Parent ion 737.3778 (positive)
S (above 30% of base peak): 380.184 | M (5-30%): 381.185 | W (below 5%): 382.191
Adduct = [2M+Na]+
Neutral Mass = 357.1940
Formula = C21H27NO4
Fragments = 380.184 C21H27NNaO4+
Instrument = Bruker timsTOF Pro 2
Collision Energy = 40 eV
Ccs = 254.3
